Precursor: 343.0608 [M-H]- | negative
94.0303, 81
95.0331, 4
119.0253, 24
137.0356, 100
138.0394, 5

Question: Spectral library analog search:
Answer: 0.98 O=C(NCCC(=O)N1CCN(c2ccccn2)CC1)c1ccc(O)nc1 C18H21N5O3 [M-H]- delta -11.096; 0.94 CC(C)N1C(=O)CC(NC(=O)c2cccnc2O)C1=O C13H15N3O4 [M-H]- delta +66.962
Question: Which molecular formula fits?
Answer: C16H13ClN4O3
Question: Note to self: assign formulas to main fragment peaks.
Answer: 137.0356 C6H5N2O2-; 119.0253 C6H3N2O-; 94.0303 C5H4NO-
Question: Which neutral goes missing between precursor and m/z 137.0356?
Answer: C10H7ClN2O
Question: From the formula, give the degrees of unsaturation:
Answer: 12
Question: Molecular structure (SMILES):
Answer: C(Cc1nc(-c2cccc(Cl)c2)no1)NC(=O)c1ccc(O)nc1
Question: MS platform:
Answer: Bruker timsTOF Pro 2
Question: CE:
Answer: 40 eV
Question: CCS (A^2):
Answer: 185.8
